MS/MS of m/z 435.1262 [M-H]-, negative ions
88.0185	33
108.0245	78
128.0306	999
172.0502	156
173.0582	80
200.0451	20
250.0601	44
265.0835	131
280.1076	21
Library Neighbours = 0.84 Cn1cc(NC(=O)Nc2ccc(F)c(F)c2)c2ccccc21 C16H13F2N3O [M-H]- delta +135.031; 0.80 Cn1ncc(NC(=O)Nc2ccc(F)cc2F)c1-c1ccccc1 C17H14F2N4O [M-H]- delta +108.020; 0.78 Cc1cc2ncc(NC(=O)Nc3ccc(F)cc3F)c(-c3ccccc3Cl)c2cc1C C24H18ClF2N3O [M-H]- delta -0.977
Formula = C23H18F2N4O3
Precursor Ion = C23H17F2N4O3-
Fragments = 173.0582 C9H7N3O-; 172.0502 C9H6N3O-; 128.0306 C6H4F2N-; 108.0245 C6H3FN-; 88.0185 C6H2N-
Name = 1-(2,5-Difluorophenyl)-3-(3-(4-methoxyphenyl)-2-methyl-4-oxo-3,4-dihydroquinazolin-6-yl)urea
Smiles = COc1ccc(-n2c(C)nc3ccc(NC(=O)Nc4cc(F)ccc4F)cc3c2=O)cc1
Instrument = Orbitrap ID-X
Collision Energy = 60% (normalized)
